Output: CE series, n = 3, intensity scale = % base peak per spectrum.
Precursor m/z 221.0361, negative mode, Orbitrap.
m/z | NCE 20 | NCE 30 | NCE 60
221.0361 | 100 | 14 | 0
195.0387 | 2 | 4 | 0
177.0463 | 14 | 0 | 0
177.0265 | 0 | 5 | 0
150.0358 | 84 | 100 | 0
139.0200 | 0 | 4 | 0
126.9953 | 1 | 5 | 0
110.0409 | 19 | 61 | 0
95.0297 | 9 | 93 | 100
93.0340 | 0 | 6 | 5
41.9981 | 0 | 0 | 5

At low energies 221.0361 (C10H6FN2O3-) dominates the spectrum; 95.0297 (C6H4F-) does so at high energies.
- Ion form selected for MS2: [M-H]-
- Which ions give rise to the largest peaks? 177.0463 C9H6FN2O-; 95.0297 C6H4F-
- Candidate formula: C10H7FN2O3
- Connectivity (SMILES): n1c(C(=O)O)c(O)cn1-c1ccc(F)cc1
